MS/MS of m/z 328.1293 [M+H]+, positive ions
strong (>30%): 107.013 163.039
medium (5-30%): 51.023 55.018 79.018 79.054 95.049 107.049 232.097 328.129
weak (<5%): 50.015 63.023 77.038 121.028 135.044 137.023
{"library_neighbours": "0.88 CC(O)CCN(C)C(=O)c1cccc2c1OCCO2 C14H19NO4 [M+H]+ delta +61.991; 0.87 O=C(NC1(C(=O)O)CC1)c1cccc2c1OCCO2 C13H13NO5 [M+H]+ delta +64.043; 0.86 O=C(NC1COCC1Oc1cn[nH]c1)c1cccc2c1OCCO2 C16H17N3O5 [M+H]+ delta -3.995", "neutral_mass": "327.1219", "formula": "C17H17N3O4", "fragments": "163.039 C9H7O3+, 107.049 C7H7O+, 107.013 C6H3O2+, 79.054 C6H7+, 55.018 C3H3O+", "groups": "amide, benzene ring, pyrrolidine", "smiles": "O=C(c1cccc2c1OCCO2)N1CCC(Oc2cnccn2)C1", "instrument": "Orbitrap ID-X, MSn scans merged into one pseudo-MS2", "collision_energy": "stepped or merged NCE 20/30/40/60"}
